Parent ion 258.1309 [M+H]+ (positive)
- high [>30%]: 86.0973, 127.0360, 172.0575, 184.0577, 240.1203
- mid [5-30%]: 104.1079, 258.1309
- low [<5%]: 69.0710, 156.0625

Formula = C13H17F2NO2
Precursor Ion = C13H18F2NO2+
Groups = amide, alcohol, benzene ring, aryl fluoride
Smiles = C(=O)(Cc1ccc(F)cc1F)NCC(O)C(C)C
Instrument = Bruker timsTOF Pro 2
Collision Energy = 20 eV
